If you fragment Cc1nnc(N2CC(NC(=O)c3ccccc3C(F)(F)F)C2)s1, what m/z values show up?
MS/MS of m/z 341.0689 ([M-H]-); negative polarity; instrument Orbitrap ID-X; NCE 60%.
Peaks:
41.9980 79 CNO-
57.9751 72
94.0404 31
145.0262 999
189.0159 45
